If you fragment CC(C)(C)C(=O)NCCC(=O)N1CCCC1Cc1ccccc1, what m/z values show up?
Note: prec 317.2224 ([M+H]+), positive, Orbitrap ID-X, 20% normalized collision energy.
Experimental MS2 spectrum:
57.0698 / 0.02 | 156.1018 / 0.29 | 162.1277 / 1.00 | 216.1385 / 0.19 | 317.2226 / 0.35
